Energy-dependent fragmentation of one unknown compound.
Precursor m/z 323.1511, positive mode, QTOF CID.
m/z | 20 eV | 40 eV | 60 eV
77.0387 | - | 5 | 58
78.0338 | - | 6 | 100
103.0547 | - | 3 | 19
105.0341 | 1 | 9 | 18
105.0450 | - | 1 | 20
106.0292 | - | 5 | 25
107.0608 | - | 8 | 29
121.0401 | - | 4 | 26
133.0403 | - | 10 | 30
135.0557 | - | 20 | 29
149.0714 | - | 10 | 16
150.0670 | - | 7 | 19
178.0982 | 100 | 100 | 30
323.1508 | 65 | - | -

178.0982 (C9H12N3O+) rules the low-energy spectrum, and 78.0338 (C5H4N+) rules the high-energy one.
1. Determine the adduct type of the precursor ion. [M+H]+
2. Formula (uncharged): C18H18N4O2
3. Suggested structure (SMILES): CCNC(=O)c1ccc(NCc2cc(-c3ccccc3)on2)nc1
